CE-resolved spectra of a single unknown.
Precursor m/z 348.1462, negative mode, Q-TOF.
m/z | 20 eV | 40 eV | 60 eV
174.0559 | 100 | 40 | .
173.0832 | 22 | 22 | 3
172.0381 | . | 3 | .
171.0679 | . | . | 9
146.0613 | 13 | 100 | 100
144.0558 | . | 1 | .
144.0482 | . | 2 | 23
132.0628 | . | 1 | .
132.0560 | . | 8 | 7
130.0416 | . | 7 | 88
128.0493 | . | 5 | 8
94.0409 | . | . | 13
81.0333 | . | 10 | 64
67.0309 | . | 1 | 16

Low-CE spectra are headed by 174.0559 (C10H8NO2-); high-CE spectra are headed by 146.0613 (C9H8NO-).
- Identify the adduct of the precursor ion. [M-H]-
- Fragment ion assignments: 174.0559 C10H8NO2-, 173.0832 C9H9N4-, 146.0613 C9H8NO-, 94.0409 C4H4N3-, 67.0309 C3H3N2-
- What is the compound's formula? C19H19N5O2
- Elucidated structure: C(c1ccccn1)n1nccc1NC(=O)NC1c2ccccc2CC1O
